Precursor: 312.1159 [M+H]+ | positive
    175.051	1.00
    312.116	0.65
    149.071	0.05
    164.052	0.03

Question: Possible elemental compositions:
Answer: C14H15F2N3O3 (+1.5 ppm), C18H18NO2P (+3.6 ppm), C8H16F2N7O2P (+4.8 ppm), C17H14FN3O2 (+5.2 ppm), C11H19F2N3O3S (-9.3 ppm); 38 CHNOPSFCl formulas within 10 ppm
Question: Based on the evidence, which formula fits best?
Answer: C14H15F2N3O3
Question: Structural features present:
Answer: amide; alcohol; methoxy; pyridine; piperidine; pyrazole
Question: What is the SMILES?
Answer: COc1cccn2ncc(C(=O)N3CC(O)CC(F)(F)C3)c12
Question: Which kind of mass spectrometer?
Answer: Bruker timsTOF Pro 2
Question: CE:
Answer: 20 eV
Question: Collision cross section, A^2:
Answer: 164.0
